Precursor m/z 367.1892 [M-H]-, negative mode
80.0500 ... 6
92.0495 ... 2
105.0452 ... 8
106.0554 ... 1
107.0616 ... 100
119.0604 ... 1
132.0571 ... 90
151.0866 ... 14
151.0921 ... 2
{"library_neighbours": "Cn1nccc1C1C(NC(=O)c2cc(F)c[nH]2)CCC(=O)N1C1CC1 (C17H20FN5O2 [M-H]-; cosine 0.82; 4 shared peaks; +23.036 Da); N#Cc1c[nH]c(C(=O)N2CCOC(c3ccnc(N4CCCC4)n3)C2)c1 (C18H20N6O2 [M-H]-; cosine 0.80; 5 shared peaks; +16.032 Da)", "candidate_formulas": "C19H24N6O2 (+1.1 ppm), C16H25FN6O3 (-2.0 ppm), C24H26F2O (+3.5 ppm), C12H29N6O5P (+7.5 ppm), C16H25F5N4 (-9.4 ppm); 55 CHNOPSFCl formulas within 10 ppm", "formula": "C19H24N6O2", "groups": "amide, pyridine, pyrazole", "smiles": "CC1Cc2c(nn(CC)c2C(=O)NCc2nnc3ccc(C)cn23)C(C)O1", "instrument": "Bruker timsTOF Pro 2", "collision_energy": "60 eV", "ccs": "193.0"}
